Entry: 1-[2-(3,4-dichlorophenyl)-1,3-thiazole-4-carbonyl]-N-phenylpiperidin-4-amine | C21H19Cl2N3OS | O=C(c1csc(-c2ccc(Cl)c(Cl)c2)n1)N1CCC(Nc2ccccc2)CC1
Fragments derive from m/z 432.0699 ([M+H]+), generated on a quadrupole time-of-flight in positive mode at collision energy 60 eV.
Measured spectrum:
84.0808 7
84.9742 5
183.9721 33
192.9753 15
195.9734 3
200.9333 4
227.9443 64
255.9392 100
CCS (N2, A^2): 194.3
